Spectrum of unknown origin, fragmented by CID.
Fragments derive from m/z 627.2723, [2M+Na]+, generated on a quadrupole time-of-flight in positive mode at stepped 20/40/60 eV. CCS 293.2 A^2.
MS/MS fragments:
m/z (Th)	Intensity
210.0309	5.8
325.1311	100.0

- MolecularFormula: C12H22N4O3S
- Structure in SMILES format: CCN(CC)C(=O)CCNS(=O)(=O)c1cn(C)c(C)n1
- Putative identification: 3-(1,2-dimethyl-1H-imidazole-4-sulfonamido)-N,N-diethylpropanamide
